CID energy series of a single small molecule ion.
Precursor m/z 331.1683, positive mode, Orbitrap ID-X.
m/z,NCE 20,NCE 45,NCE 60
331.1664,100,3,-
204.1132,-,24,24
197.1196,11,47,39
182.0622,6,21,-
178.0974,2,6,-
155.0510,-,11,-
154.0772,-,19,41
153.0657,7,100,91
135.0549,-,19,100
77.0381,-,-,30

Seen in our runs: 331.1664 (C16H20FN6O+) tops the low-energy scan, 135.0549 (C7H7N2O+) tops the high-energy scan.
- Which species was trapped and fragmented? [M+H]+
- Note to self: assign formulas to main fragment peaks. 204.1132 C11H14N3O+, 197.1196 C9H14FN4+, 154.0772 C7H9FN3+, 135.0549 C7H7N2O+
- Which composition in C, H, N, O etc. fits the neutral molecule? C16H19FN6O
- SMILES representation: Cc1ncnc(N2CCN(C(=O)c3cc(C4CC4)[nH]n3)CC2)c1F
